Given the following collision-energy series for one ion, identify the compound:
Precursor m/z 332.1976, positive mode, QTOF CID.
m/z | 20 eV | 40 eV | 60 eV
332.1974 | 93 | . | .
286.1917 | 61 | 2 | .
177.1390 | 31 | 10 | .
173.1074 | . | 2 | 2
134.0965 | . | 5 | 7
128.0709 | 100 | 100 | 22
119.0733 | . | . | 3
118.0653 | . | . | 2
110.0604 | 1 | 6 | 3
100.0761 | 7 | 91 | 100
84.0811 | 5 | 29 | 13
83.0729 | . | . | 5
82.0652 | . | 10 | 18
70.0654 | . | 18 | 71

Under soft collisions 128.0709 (C6H10NO2+) leads; under hard collisions 100.0761 (C5H10NO+) leads.
ADDUCT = [M+H]+
FRAGMENTS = 286.1917 C17H24N3O+, 177.1390 C11H17N2+, 128.0709 C6H10NO2+, 100.0761 C5H10NO+, 84.0811 C5H10N+, 82.0652 C5H8N+, 70.0654 C4H8N+
FORMULA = C18H25N3O3
SMILES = Cc1cccc(N2CCN(C(=O)CN3CCCC3C(=O)O)CC2)c1
